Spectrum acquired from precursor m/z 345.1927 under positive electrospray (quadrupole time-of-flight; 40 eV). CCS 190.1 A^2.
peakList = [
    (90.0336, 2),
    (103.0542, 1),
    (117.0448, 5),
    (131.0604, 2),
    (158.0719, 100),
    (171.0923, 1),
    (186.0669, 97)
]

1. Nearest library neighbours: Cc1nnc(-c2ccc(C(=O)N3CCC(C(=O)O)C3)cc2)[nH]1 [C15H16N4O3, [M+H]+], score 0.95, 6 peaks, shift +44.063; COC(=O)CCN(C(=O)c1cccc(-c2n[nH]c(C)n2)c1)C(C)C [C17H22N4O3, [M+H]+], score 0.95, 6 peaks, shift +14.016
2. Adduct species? [M+H]+
3. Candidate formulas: C18H24N4O3 (+1.7 ppm), C13H30FN2O5P (-6.4 ppm), C18H27ClF2N2 (+6.8 ppm), C16H23F3N4O (+8.8 ppm), C18H29FO3S (+9.5 ppm); 43 CHNOPSFCl formulas within 10 ppm
4. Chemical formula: C18H24N4O3
5. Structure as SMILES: Cc1nc(-c2cccc(C(=O)OCC(=O)N(C(C)C)C(C)C)c2)n[nH]1
